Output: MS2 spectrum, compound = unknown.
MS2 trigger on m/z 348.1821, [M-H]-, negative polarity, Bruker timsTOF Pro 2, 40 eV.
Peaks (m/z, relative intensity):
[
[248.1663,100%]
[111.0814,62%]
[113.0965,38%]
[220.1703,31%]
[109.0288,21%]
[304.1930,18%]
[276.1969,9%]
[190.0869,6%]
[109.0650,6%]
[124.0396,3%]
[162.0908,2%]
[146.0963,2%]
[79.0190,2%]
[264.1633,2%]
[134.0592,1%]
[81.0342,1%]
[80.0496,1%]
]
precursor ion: C19H26NO5-
formula: C19H27NO5
smiles: Cc1cc(C(=O)N2CCC(OC3CCC(C)CC3)CC2)oc1C(=O)O
